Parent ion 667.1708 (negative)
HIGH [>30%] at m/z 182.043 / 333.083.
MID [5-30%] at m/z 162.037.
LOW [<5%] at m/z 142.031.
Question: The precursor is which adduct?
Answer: [2M-H]-
Question: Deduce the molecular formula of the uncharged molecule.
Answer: C12H13F3N4O4
Question: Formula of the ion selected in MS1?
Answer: C24H25F6N8O8-
Question: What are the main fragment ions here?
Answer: 182.043 C6H7F3NO2-; 162.037 C6H6F2NO2-; 142.031 C6H5FNO2-
Question: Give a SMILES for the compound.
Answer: COc1nccc(NC(=O)N2CC(C(=O)O)C(C(F)(F)F)C2)n1
Question: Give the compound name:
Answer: (3S,4S)-1-[(2-methoxypyrimidin-4-yl)carbamoyl]-4-(trifluoromethyl)pyrrolidine-3-carboxylic acid
Question: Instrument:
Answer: Bruker timsTOF Pro 2
Question: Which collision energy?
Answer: stepped 20/40/60 eV
Question: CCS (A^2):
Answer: 233.9
